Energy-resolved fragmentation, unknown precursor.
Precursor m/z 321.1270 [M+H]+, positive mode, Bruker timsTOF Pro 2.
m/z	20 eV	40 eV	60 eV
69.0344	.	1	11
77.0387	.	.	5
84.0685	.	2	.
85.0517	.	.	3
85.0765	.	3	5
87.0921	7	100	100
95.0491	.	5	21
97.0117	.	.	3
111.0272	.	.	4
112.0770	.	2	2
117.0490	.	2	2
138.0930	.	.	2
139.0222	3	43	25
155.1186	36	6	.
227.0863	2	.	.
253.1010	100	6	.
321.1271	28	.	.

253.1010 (C12H17N2O2S+) dominates at low energy and 87.0921 (C4H11N2+) at high energy.
Label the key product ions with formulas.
253.1010 C12H17N2O2S+, 155.1186 C8H15N2O+, 139.0222 C7H7OS+, 95.0491 C6H7O+, 87.0921 C4H11N2+, 69.0344 C4H5O+
Top-ranked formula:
C16H20N2O3S
Q: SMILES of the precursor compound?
O=C(CSc1ccc(O)cc1)N1CCN(C(=O)C2CC2)CC1
